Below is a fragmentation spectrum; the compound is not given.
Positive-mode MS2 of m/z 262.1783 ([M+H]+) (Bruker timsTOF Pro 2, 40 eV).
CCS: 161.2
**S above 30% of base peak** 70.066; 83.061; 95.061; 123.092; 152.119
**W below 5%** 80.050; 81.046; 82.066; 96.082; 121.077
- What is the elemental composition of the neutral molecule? C12H19N7
- Structure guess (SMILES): Cc1cnn(CC(C)NCc2nnnn2C2CC2)c1
